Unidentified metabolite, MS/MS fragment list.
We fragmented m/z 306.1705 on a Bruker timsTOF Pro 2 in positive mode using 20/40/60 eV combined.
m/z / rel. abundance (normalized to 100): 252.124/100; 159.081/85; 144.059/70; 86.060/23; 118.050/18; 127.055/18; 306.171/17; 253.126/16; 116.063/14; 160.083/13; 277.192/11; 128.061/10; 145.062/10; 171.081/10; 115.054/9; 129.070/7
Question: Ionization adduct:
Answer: [M+H]+
Question: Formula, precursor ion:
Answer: C17H24NO4+
Question: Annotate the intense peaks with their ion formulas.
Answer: 252.124 C13H18NO4+, 159.081 C11H11O+, 144.059 C10H8O+, 118.050 C4H8NO3+, 86.060 C4H8NO+
Question: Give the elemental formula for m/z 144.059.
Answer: C10H8O+
Question: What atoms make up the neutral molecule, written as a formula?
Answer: C17H23NO4
Question: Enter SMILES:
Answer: COc1cccc(C2CC(O)CN2C(=O)COCC2CC2)c1
